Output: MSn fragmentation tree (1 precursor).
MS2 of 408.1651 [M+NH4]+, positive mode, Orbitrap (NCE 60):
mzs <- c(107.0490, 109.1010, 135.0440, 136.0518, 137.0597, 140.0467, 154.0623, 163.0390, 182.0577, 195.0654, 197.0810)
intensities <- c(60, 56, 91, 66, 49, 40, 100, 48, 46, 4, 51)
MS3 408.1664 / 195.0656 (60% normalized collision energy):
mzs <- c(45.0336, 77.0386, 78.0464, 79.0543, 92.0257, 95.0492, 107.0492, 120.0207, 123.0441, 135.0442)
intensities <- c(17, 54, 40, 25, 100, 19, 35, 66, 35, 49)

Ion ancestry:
C20H26NO8+, minus C10H15NO4 gives C10H11O4+
FORMULA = C20H22O8
CLASS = Phenylpropanoids and polyketides > Isoflavonoids > Isoflavanquinones
SMILES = COC1=C(OC)C(=O)C(C2COc3c(cc(OC)c(OC)c3OC)C2)=CC1=O
NAME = Abruquinone b
